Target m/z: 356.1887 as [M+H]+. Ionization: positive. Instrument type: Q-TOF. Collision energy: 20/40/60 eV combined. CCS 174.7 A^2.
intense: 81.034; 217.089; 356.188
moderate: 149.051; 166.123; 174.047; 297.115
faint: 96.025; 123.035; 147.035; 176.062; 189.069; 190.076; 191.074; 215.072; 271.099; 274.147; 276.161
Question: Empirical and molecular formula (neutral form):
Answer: C19H22FN5O
Question: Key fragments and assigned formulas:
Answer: 297.115 C16H14FN4O+; 217.089 C11H10FN4+; 174.047 C9H5FN3+; 166.123 C10H16NO+; 81.034 C5H5O+
Question: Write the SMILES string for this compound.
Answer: c1coc(CN(CCNc2ccnc(-c3ccc(F)cn3)n2)C(C)C)c1
